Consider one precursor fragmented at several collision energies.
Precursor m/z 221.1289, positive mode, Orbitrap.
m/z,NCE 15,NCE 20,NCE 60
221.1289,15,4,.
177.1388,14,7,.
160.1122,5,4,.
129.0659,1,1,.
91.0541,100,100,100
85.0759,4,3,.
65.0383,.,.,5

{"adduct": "[M+H]+", "fragments": "177.1388 C11H17N2+; 91.0541 C7H7+", "formula": "C12H16N2O2", "smiles": "NC1CCN(C(=O)OCc2ccccc2)C1"}
